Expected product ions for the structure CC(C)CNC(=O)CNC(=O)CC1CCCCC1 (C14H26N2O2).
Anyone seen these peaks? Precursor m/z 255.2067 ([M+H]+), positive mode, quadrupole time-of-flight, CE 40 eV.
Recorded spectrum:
mz_values = { 69.070, 74.096, 86.097, 97.101, 125.096, 131.118 };
intensity_values = { 5, 45, 2, 100, 19, 26 };
Collision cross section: 169.1
